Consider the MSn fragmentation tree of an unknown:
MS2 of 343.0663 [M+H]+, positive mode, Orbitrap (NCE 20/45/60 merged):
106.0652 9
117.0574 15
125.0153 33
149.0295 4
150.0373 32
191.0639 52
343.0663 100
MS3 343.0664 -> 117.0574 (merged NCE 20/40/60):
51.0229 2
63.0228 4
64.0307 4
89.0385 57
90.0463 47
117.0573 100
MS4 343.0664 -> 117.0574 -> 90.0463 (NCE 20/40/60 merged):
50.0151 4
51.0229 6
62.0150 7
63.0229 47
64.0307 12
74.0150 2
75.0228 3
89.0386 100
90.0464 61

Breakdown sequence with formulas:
C18H16ClN2OS+ -(C10H9ClNOS)-> C8H7N+ -(CHN)-> C7H6+
Empirical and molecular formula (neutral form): C18H15ClN2OS. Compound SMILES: Cc1nc(-c2cccc(NC(=O)Cc3ccc(Cl)cc3)c2)cs1.
